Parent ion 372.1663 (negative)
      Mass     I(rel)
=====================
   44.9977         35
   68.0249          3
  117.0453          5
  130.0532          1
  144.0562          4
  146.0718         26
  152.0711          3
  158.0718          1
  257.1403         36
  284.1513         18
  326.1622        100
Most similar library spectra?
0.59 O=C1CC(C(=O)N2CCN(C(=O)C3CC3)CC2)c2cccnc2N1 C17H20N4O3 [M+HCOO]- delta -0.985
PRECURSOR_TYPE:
[M+HCOO]-
Suggest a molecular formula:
C17H21N5O2
Best-matching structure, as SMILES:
c1c(CNC(=O)C2CCCCN2C(C)=O)cccc1-n1cncn1
Identity:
1-acetyl-N-{[3-(1H-1,2,4-triazol-1-yl)phenyl]methyl}piperidine-2-carboxamide
Instrument:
Orbitrap ID-X
CE:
NCE 15/20/60 merged
